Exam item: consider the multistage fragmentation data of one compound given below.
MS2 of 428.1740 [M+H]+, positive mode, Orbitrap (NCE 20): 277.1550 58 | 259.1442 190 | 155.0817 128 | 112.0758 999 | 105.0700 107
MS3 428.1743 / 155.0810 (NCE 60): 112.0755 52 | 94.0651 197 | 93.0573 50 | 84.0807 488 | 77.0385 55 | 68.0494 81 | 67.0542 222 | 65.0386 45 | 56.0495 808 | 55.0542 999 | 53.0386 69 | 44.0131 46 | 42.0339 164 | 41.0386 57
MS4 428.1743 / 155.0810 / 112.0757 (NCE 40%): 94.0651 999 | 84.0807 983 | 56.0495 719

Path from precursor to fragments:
C23H27ClN3O3+, minus C16H16ClNO gives C7H11N2O2+, minus CHNO gives C6H10NO+
FORMULA: C23H26ClN3O3
CLASS: Organoheterocyclic compounds > Benzoxazines
SMILES: CC(NC(=O)C1CCN(C(=O)N2CCOc3ccc(Cl)cc32)CC1)c1ccccc1
NAME: 1-(6-CHLORO-3,4-DIHYDRO-2H-1,4-BENZOXAZINE-4-CARBONYL)-N-(1-PHENYLETHYL)PIPERIDINE-4-CARBOXAMIDE
